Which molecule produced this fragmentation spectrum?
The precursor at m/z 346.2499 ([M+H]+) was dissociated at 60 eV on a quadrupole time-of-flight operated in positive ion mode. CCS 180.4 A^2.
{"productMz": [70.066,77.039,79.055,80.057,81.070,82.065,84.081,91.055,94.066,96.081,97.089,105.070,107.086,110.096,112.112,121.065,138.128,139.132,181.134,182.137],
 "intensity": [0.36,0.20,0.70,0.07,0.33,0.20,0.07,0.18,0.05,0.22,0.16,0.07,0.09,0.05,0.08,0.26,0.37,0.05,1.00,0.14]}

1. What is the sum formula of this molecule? C20H31N3O2
2. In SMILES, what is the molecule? CN1C2CCCC1CC(NC(=O)NCCCc1ccc(OC)cc1)C2
